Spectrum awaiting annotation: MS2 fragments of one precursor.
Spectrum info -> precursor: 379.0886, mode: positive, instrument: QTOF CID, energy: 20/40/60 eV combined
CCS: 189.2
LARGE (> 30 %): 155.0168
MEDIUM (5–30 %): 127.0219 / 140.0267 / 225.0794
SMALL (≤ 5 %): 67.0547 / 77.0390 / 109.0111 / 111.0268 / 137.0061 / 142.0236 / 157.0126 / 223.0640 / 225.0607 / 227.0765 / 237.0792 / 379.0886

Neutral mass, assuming [M+H]+: 379.0886 - 1.0073 = 378.0813 Da.
The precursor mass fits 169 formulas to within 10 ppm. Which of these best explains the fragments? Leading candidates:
C19H14F4N2S -0.2 ppm, 100%
C11H10F4N8O3 +0.3 ppm, 100%
C15H14N4O8 +0.4 ppm, 100%
C18H19ClN2O3S +2.2 ppm, 100%
Equally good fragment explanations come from C18H19ClN2O3S and C15H14N4O8. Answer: C18H19ClN2O3S, with +2.2 ppm error and RDBE 10.
Fragment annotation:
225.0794 C11H14ClN2O+, loss of C7H6O2S
223.0640 C11H12ClN2O+, loss of C7H8O2S
155.0168 C7H7O2S+, loss of C11H13ClN2O
140.0267 C7H7ClN+, loss of C11H13NO3S
127.0219 C6H7OS+, loss of C12H13ClN2O2
With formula C18H19ClN2O3S, the structure that explains the spectrum is s1c(C(=O)O)cc(CN(C)C2CCN(c3ccccc3Cl)C2=O)c1C.
Stereochemical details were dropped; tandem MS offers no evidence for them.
